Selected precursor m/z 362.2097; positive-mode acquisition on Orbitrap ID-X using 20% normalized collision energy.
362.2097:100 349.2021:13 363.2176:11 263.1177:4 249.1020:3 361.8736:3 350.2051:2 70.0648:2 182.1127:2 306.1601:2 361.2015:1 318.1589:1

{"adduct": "[M]+", "neutral_mass": "362.2107", "formula": "C22H26N4O"}
